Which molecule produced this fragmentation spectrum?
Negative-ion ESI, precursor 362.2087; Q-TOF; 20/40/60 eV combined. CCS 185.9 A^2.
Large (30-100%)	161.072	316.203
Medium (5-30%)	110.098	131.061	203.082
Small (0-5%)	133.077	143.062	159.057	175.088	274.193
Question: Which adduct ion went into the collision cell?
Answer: [M+HCOO]-
Question: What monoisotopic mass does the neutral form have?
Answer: 317.2103
Question: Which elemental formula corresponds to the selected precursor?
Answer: C19H28N3O4-
Question: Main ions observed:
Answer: 316.203 C18H26N3O2-; 161.072 C9H9N2O-; 131.061 C8H7N2-
Question: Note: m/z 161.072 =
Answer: C9H9N2O-
Question: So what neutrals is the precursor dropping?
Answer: CH2O2 (formic acid from the adduct) to 316.203
Question: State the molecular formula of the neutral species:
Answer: C18H27N3O2
Question: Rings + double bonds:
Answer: 7
Question: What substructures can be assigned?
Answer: amide; aniline nitrogen; benzene ring; piperidine
Question: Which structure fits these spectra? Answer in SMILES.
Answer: CC(=O)Nc1ccc(C)cc1NCC(=O)N1C(C)CCCC1C
